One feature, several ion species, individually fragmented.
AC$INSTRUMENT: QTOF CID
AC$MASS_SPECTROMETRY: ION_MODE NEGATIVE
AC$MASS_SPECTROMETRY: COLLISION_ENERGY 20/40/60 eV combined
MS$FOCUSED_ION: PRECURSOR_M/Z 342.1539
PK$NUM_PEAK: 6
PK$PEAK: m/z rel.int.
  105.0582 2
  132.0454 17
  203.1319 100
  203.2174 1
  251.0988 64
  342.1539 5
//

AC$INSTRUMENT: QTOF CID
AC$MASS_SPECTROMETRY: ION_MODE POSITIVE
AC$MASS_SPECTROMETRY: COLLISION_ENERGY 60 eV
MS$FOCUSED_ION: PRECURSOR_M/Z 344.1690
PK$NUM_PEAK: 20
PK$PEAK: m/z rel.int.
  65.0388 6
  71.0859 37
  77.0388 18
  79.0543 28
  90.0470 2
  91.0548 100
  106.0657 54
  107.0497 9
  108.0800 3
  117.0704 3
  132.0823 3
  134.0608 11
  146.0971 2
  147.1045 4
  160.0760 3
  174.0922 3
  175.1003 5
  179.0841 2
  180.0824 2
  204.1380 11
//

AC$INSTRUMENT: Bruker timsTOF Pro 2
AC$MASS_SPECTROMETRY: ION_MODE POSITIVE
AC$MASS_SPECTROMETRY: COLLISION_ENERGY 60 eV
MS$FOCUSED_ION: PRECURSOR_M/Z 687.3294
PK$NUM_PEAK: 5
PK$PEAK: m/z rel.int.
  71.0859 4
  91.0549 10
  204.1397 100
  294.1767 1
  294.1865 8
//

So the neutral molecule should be 343.1612 from 342.1539 as [M-H]-; 343.1617 from 344.1690 as [M+H]+; 343.1611 from 687.3294 as [2M+H]+.
{"formula": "C20H25NO2S", "fragments": "from the [M+H]+ precursor, 106.0657 C7H8N+, 91.0548 C7H7+, 79.0543 C6H7+, 77.0388 C6H5+, 71.0859 C5H11+", "smiles": "CCC(C)(C)C(=O)Nc1cccc(CS(=O)Cc2ccccc2)c1"}
